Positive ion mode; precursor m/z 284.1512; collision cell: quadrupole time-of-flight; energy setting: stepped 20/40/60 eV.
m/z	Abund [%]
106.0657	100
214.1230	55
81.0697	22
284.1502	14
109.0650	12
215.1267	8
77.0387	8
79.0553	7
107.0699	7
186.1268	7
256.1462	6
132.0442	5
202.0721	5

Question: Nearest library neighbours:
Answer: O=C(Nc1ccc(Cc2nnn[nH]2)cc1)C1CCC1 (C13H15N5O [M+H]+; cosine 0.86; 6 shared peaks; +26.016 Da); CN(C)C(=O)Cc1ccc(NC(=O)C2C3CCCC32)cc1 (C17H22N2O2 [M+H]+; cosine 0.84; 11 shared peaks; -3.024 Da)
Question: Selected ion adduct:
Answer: [M+H-H2O]+
Question: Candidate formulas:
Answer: C10H22F3N5S (-1.0 ppm), C15H19N5O2 (+2.0 ppm), C12H23ClF3N3 (+4.1 ppm), C14H23NO6 (+6.5 ppm); 23 CHNOPSFCl formulas within 10 ppm
Question: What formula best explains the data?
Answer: C15H19N5O2
Question: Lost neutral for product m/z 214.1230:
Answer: CH2N4
Question: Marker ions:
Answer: 77.0387 = phenyl
Question: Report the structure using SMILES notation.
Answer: c1cc(Cc2nnn[nH]2)ccc1NC(=O)C1(O)CCCCC1
Question: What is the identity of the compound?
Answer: 1-hydroxy-N-{4-[(1H-1,2,3,4-tetrazol-5-yl)methyl]phenyl}cyclohexane-1-carboxamide
